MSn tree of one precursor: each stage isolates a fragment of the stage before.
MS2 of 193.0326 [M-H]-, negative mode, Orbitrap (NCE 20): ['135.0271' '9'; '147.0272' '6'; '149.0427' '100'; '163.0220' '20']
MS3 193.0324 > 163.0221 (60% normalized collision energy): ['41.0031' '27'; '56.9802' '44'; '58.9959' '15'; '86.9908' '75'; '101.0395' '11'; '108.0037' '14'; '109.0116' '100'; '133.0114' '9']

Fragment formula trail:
C10H9O2S- -(CH2O)-> C9H7OS-
- What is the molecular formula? C10H10O2S
- Deduced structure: O=C(O)C1CCSc2ccccc21
- Name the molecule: Thiochroman-4-carboxylic Acid
